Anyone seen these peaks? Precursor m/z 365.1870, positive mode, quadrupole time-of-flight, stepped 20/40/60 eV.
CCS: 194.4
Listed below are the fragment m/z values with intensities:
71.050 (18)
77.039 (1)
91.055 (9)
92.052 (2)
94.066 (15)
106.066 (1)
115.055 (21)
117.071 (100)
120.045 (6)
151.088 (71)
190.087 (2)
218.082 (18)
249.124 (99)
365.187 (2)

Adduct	[M+H]+
Formula	C22H24N2O3
Smiles	CN(C(=O)c1cccc(NC(=O)C2CCCO2)c1)C1CCc2ccccc21
